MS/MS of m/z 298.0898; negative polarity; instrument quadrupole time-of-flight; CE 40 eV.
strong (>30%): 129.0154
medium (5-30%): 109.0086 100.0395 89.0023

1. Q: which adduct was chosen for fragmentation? [M-H]-
2. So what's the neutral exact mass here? 299.0969
3. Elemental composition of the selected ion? C14H14F2NO4-
4. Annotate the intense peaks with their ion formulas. 129.0154 C6H3F2O-, 100.0395 C4H6NO2-, 89.0023 C6HO-
5. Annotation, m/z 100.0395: C4H6NO2-
6. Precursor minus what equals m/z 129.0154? C8H11NO3
7. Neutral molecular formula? C14H15F2NO4
8. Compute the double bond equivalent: 7
9. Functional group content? carboxylic acid, amide, benzene ring, aryl fluoride
10. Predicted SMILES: O=C(CCCOc1ccc(F)cc1F)NC1(C(=O)O)CC1
11. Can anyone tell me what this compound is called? 1-[4-(2,4-difluorophenoxy)butanamido]cyclopropane-1-carboxylic acid
